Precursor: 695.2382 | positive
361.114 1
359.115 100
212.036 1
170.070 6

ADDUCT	[2M+Na]+
NEUTRAL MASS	336.1256
FORMULA	C15H20N4O3S
PRECURSOR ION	C30H40N8NaO6S2+
FRAGMENTS	359.115 C15H20N4NaO3S+; 170.070 C8H9N3Na+
SMILES	CCc1cccnc1-c1noc(C2CCCN(S(C)(=O)=O)C2)n1
INSTRUMENT	Bruker timsTOF Pro 2
COLLISION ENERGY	60 eV
CCS	242.1
